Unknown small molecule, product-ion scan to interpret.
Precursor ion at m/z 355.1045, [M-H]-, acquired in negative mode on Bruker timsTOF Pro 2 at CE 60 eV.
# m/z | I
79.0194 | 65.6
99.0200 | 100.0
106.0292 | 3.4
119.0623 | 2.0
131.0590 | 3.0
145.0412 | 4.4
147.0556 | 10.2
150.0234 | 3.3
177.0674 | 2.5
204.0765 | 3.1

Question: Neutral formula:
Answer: C17H16N4O5
Question: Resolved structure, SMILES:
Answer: N1(Cc2cccc(NC(=O)CNC(=O)c3ccco3)c2)C(=O)CNC1=O
